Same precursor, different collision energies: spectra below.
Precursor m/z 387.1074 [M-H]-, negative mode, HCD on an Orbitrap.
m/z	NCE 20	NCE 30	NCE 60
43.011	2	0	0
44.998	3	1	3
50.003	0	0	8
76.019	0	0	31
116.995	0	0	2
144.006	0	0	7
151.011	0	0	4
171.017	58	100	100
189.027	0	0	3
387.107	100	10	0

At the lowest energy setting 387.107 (C19H14F3N4O2-) is the base peak; at the highest, 171.017 (C7H2F3N2-) is.
- Major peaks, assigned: 171.017 C7H2F3N2-
- Determine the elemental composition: C19H15F3N4O2
- Annotated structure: c1ccc(CN2CCCC2=O)cc1NC(=O)c1cnc(C(F)(F)F)c(C#N)c1
